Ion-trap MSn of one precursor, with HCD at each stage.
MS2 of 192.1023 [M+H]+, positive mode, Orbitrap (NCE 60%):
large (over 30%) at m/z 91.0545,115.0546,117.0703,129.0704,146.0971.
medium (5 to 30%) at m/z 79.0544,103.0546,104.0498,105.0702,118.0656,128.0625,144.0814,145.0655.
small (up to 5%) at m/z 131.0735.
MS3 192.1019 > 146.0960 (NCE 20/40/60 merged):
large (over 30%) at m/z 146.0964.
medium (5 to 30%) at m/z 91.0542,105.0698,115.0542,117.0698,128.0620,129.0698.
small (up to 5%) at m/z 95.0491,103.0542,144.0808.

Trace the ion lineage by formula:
C11H14NO2+ -(CH2O2)-> C10H12N+
formula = C11H13NO2
name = 3-phenylpyrrolidine-2-carboxylic Acid
smiles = O=C(O)C1NCCC1c1ccccc1
